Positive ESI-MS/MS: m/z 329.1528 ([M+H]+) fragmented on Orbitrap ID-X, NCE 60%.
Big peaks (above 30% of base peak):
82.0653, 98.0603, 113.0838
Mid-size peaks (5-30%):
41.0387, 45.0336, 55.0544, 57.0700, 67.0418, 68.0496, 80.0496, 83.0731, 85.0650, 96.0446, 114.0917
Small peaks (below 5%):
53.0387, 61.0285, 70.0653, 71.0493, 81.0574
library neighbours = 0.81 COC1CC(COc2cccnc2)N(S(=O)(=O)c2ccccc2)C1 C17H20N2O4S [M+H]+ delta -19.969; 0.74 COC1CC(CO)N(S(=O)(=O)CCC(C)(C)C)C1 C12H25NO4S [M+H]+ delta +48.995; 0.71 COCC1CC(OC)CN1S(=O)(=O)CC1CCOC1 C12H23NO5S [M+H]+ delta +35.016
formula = C15H24N2O4S
fragments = 113.0838 C6H11NO+, 98.0603 C5H8NO+, 82.0653 C5H8N+, 80.0496 C5H6N+, 57.0700 C4H9+
diagnostic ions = 57.0700 = butyl cation
smiles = COC1CC(COc2cccnc2)N(S(=O)(=O)CC(C)C)C1
